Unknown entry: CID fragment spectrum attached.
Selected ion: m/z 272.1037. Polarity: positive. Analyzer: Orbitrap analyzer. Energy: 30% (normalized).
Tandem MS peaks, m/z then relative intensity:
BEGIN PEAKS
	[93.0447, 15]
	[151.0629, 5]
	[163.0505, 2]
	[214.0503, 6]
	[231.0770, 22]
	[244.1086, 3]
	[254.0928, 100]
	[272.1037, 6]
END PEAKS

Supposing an [M+H]+ ion, M works out to 272.1037 - 1.0073 = 271.0964 Da.
Candidates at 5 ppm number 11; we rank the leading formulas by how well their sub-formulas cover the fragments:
C14H13N3O3 +2.7 ppm, 100%
C6H15ClFN7O2 +1.6 ppm, 90%
C11H17ClF3NO +5.0 ppm, 66%
Assigned: C14H13N3O3; ppm error +2.7; rings + double bonds 10.
Product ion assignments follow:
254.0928 C14H12N3O2+, loss of water (H2O)
151.0629 C8H9NO2+, loss of C6H5N2O
93.0447 C5H5N2+, loss of C9H9NO3
Substructure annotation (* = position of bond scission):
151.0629 *Nc1ccc2c(c1)OCCO2
93.0447 *c1ccnc(C)n1
Compound: N-(2,3-dihydro-1,4-benzodioxin-6-yl)-2-methylpyrimidine-4-carboxamide. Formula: C14H13N3O3. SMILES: Cc1nccc(C(=O)Nc2ccc3c(c2)OCCO3)n1.
